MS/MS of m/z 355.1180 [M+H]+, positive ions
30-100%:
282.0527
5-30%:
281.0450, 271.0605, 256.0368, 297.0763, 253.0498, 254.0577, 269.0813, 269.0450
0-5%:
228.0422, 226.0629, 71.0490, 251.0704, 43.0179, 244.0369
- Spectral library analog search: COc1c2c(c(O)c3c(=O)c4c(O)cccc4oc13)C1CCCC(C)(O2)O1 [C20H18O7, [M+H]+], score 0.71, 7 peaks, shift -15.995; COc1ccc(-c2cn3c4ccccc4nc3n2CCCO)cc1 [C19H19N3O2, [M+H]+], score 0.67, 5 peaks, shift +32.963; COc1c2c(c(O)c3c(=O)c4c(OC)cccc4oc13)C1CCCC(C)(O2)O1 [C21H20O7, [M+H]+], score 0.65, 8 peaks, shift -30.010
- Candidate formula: C20H18O6
- Precursor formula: C20H19O6+
- What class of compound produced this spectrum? 1-benzopyrans
- What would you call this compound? Chaetoxanthone B
- Please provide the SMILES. COc1cccc2oc3cc4c(c(O)c3c(=O)c12)C1CCCC(C)(O4)O1
- Which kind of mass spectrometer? Orbitrap ID-X
- Which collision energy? NCE 60%
